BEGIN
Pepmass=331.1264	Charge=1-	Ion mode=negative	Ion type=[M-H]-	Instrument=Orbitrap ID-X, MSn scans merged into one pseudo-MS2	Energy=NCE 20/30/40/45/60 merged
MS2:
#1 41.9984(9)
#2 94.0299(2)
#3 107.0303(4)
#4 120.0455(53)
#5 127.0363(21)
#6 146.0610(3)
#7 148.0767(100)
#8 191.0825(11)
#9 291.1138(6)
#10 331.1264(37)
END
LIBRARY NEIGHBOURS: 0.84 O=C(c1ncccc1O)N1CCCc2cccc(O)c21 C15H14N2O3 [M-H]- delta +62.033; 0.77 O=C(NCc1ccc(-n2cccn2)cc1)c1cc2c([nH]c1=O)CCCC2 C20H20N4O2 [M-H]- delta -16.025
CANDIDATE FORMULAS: C18H18F2N2O2 (+0.1 ppm), C13H24N4O2S2 (-1.2 ppm), C9H21FN4O8 (-2.0 ppm), C13H21F5N2S (-2.7 ppm), C10H25FN4O3S2 (-4.6 ppm); 32 CHNOPSFCl formulas within 5 ppm
FORMULA: C18H18F2N2O2
DIAGNOSTIC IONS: 41.9984 = cyanate
SMILES: O=C(NCCc1cccc(F)c1F)c1cc(=O)[nH]c2c1CCCC2
